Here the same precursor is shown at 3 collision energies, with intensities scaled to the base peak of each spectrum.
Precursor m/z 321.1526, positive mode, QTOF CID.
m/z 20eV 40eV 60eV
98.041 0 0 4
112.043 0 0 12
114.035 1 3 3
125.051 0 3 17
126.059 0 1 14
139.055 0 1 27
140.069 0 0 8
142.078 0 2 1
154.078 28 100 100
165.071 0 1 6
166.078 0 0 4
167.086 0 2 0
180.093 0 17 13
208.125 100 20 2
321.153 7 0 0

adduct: [M+H]+
fragments: 208.125 C11H15FN3+, 180.093 C9H11FN3+, 139.055 C8H8FO+, 126.059 C6H7FN2+, 125.051 C6H6FN2+, 112.043 C5H5FN2+
formula: C16H18F2N4O
smiles: CCc1ncnc(N2CCC(Oc3ncccc3F)CC2)c1F
